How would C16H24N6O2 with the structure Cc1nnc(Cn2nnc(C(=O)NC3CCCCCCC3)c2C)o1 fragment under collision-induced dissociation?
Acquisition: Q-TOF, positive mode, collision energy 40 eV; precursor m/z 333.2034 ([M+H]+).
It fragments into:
{"moz": [109.040, 97.041, 150.067, 138.067, 85.041, 81.046, 154.061, 137.035], "y": [100, 14, 12, 9, 8, 6, 5, 4], "label": ["C5H5N2O+", "C4H5N2O+", "C7H8N3O+", "", "C3H5N2O+", "C4H5N2+", "", ""]}
